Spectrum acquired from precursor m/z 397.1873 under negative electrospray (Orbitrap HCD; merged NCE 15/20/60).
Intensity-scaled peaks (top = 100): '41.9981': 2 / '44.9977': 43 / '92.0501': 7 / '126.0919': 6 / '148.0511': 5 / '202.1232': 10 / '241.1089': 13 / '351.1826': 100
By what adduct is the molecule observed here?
[M+HCOO]-
Exact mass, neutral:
352.1899
Which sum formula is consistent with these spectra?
C20H24N4O2
Key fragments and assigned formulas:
351.1826 C20H23N4O2-, 241.1089 C13H13N4O-, 202.1232 C13H16NO-, 126.0919 C7H12NO-, 92.0501 C6H6N-
Anyone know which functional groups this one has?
amide; benzene ring; pyrazole
Annotated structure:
O=C(Nc1cc2n(n1)CCC2)c1cccc(NC(=O)C2CCCCC2)c1
What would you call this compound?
3-cyclohexaneamido-N-{4H,5H,6H-pyrrolo[1,2-b]pyrazol-2-yl}benzamide
